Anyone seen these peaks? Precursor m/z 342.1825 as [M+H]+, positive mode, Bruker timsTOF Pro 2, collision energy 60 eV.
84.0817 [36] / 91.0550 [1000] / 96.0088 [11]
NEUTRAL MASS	341.1739
CANDIDATE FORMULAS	C9H24FN9O2S (-1.6 ppm), C19H23N3O3 (+3.8 ppm), C16H27N3O3S (-6.1 ppm), C14H23F4N3O2 (+7.6 ppm); 40 CHNOPSFCl formulas within 10 ppm
FORMULA	C19H23N3O3
GROUPS	amide, benzene ring, piperidine
SMILES	CCC(C(=O)N1CCC(NC(=O)c2ccon2)CC1)c1ccccc1
